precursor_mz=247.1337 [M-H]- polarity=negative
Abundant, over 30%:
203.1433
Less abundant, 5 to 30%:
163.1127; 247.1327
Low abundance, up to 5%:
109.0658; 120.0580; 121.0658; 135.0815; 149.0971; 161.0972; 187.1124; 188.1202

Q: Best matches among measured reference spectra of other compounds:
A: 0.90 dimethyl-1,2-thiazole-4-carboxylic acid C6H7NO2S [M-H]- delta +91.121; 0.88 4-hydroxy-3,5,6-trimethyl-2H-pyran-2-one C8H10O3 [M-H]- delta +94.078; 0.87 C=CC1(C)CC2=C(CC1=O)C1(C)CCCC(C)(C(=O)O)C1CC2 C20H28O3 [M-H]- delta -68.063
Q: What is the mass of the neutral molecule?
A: 248.1412
Q: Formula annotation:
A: C15H20O3
Q: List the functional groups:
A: carboxylic acid; ketone
Q: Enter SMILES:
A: C=C(C(=O)O)C1CCC(C)C2CC(=O)C(C)=C2C1
Q: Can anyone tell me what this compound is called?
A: Rupestonic acid
Q: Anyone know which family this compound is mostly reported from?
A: Asteraceae
Q: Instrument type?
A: Orbitrap ID-X
Q: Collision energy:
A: 30% (normalized)
